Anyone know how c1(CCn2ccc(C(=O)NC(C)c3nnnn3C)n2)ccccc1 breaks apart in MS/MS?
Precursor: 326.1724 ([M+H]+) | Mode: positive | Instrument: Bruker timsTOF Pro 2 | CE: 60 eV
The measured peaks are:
{77.0385, 15}
{79.0542, 17}
{95.0245, 4}
{103.0545, 18}
{105.0701, 100}
{131.0496, 3}
